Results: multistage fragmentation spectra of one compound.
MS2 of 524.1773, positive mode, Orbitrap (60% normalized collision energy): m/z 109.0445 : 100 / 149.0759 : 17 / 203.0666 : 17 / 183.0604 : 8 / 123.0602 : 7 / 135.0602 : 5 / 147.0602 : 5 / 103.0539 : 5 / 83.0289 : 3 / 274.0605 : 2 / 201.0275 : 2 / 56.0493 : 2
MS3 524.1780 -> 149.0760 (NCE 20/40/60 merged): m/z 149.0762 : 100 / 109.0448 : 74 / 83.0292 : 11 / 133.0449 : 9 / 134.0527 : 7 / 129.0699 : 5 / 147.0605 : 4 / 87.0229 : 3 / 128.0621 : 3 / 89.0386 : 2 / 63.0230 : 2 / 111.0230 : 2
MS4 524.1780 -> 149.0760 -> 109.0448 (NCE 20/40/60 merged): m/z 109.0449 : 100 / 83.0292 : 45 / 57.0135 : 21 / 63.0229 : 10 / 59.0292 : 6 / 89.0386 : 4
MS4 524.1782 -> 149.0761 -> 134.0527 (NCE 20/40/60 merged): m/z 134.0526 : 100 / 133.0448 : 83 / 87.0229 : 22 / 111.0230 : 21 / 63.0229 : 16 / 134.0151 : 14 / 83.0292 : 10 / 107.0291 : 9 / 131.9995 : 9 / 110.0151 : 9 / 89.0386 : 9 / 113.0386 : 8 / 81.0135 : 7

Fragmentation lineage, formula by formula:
C28H28ClF5NO+ -(C18H18ClF4NO)-> C10H10F+ -(C3H4)-> C7H6F+
C28H28ClF5NO+ -(C18H18ClF4NO)-> C10H10F+ -(CH3)-> C9H7F+
Question: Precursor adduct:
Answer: [M+H]+
Question: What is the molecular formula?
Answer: C28H27ClF5NO
Question: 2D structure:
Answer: OC1(c2ccc(Cl)c(C(F)(F)F)c2)CCN(CCCC(c2ccc(F)cc2)c2ccc(F)cc2)CC1
Question: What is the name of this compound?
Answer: Penfluridol
